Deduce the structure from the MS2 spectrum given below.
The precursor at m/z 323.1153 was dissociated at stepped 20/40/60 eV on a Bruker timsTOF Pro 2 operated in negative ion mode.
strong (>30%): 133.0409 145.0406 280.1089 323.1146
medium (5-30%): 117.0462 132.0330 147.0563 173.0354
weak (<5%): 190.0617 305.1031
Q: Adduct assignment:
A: [M-H]-
Q: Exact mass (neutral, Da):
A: 324.1222
Q: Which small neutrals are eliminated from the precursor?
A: CHNO (isocyanic acid) to 280.1089
Q: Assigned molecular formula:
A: C17H16N4O3
Q: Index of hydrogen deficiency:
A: 12
Q: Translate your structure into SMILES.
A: O=c1[nH]c2ccccc2n1CC(=O)NC(C(N)=O)c1ccccc1
